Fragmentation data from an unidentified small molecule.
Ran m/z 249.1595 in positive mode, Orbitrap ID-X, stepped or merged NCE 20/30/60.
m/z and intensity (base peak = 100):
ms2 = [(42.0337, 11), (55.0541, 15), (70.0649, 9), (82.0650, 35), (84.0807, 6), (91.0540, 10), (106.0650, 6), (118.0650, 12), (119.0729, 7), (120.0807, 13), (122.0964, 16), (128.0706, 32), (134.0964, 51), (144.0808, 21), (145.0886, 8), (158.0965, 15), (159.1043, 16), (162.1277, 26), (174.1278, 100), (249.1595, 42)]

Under [M+H]+, neutral M equals 249.1595 - 1.0073 = 248.1522 Da.
Filtering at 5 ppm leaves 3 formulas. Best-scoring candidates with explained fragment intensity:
C14H20N2O2 -1.0 ppm, 100%
C9H21ClN6 +2.4 ppm, 19%
C7H20N8S -3.8 ppm, 19%
m/z 174.1278 is explained by C14H20N2O2 as C12H16N+; no subformula of C9H21ClN6 matches it.
Top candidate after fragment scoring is C14H20N2O2 at -1.0 ppm with RDBE 6.
Fragment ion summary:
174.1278 C12H16N+, loss of glycine (C2H5NO2)
162.1277 C11H16N+, loss of C3H5NO2
144.0808 C10H10N+, loss of C4H11NO2
134.0964 C9H12N+, loss of C5H9NO2
128.0706 C6H10NO2+, loss of C8H11N
122.0964 C8H12N+, loss of C6H9NO2
82.0650 C5H8N+, loss of C9H13NO2
Rough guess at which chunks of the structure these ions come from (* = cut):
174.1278 *Cc1ccccc1N(C)CC(*)CC
162.1277 *c1ccccc1N(C)CC(*)CC
134.0964 *Cc1ccccc1N(C)C*
82.0650 *C(CC)CN(*)C
We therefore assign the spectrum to c1cccc2c1CN(CC(=O)O)C(CC)CN2C, a compound of formula C14H20N2O2.
